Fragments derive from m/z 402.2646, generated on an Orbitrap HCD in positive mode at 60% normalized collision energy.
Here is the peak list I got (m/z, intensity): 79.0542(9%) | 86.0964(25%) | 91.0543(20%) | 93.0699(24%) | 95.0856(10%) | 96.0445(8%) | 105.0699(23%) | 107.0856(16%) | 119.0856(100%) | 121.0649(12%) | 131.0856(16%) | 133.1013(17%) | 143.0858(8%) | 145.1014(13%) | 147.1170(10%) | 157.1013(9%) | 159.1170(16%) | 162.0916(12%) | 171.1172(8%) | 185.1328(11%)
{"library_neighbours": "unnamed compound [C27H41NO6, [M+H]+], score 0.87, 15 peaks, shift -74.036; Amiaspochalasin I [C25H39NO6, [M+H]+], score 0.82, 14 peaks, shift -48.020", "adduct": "[M+H]+", "formula": "C24H35NO4", "class": "Isoindolines", "smiles": "CC1=CC2C=C(C)C(C)C3C(CC(C)C)NC(=O)C23OC(=O)C=CCC(O)CC1"}
